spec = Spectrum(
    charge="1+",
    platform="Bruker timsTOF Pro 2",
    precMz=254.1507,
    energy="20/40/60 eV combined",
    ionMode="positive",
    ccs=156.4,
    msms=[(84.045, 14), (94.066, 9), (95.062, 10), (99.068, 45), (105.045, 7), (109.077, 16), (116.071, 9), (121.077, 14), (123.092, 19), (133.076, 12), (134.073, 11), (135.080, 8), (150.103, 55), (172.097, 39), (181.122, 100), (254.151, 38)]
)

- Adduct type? [M+H]+
- Which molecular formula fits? C12H19N3O3
- SMILES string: CC(C(=O)O)N1CCOC(C)(c2cnn(C)c2)C1
